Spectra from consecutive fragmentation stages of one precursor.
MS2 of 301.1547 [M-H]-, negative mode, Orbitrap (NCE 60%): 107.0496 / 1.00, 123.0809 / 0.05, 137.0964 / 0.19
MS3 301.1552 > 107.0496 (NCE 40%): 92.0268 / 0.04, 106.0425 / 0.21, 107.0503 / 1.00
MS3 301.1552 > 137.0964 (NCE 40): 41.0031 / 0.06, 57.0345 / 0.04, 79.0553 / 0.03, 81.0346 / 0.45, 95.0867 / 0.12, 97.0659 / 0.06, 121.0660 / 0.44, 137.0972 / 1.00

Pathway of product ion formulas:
C17H21N2O3- -(C10H14N2O2)-> C7H7O-
FORMULA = C17H22N2O3
SMILES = Cc1ccccc1OCC(=O)NN=C1CC(=O)CC(C)(C)C1
